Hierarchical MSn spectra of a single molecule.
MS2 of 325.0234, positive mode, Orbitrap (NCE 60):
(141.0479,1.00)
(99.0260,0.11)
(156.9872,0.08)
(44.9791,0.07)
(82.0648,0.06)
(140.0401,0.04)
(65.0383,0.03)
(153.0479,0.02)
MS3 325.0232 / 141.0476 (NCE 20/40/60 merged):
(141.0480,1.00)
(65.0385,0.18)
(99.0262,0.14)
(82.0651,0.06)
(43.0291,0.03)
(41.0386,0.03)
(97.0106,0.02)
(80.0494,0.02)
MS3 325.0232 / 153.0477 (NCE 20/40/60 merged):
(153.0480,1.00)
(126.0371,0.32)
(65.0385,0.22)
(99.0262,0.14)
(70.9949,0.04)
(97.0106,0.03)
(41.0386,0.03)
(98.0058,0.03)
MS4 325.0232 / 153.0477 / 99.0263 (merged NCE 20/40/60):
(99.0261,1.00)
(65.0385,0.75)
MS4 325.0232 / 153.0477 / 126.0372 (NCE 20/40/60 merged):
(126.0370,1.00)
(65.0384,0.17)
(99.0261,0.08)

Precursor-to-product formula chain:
C14H14ClN2OS2+, minus C8H5ClOS gives C6H9N2S+
C14H14ClN2OS2+, minus C7H5ClOS gives C7H9N2S+, minus C2H2N2 gives C5H7S+
C14H14ClN2OS2+, minus C7H5ClOS gives C7H9N2S+, minus CHN gives C6H8NS+
- Precursor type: [M+H]+
- Elemental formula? C14H13ClN2OS2
- Putative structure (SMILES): O=C(CSc1ccc(Cl)cc1)Nc1nc2c(s1)CCC2
